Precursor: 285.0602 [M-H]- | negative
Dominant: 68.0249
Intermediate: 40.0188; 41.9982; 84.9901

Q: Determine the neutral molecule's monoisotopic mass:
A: 286.0678
Q: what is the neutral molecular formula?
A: C11H9F3N4O2
Q: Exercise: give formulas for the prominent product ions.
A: 84.9901 CF3O-, 68.0249 C2H2N3-, 40.0188 C2H2N-
Q: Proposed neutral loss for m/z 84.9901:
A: C10H8N4O
Q: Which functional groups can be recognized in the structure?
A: amide, benzene ring, trifluoromethyl
Q: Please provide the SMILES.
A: O=C(NCc1ccc(OC(F)(F)F)cc1)c1cn[nH]n1
Q: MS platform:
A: Orbitrap ID-X
Q: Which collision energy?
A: NCE 60%
